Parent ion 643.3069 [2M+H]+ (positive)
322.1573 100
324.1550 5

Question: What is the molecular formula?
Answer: C18H24ClNO2
Question: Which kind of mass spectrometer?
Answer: Bruker timsTOF Pro 2
Question: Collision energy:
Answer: 20 eV
Question: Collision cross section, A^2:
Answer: 246.1
